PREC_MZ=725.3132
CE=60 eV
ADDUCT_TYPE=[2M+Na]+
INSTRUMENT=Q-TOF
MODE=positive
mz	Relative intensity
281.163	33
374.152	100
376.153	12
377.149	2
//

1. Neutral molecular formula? C17H25N3O3S
2. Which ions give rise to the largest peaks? 281.163 C16H22N2NaO+
3. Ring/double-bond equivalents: 7
4. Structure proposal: CNS(=O)(=O)N1CCC(C(=O)NC2CCc3cc(C)ccc32)CC1
